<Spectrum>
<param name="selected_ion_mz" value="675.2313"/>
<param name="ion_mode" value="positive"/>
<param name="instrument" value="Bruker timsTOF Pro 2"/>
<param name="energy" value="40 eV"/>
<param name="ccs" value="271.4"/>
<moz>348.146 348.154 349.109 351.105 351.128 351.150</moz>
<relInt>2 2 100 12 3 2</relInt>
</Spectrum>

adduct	[2M+Na]+
neutral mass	326.1201
formula	C17H18N4OS
